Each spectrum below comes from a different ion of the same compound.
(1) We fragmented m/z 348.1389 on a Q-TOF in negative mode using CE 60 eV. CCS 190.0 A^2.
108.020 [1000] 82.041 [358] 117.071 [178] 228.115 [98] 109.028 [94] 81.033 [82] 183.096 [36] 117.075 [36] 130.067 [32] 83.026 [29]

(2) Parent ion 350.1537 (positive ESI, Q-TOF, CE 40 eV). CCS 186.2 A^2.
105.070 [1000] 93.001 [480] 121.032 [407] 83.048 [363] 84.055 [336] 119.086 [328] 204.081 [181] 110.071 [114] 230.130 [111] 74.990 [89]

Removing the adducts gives 349.1462 from 348.1389 as [M-H]-, 349.1464 from 350.1537 as [M+H]+.
Formula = C17H23N3O3S
Fragments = from the [M+H]+ precursor, 121.032 C4H9O2S+; 119.086 C9H11+; 105.070 C8H9+; 93.001 C2H5O2S+; 84.055 C3H6N3+
Name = N-{1-[2-(ethanesulfonyl)ethyl]-1H-pyrazol-4-yl}-3-(4-methylphenyl)propanamide
Smiles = N(C(=O)CCc1ccc(C)cc1)c1cnn(CCS(=O)(=O)CC)c1
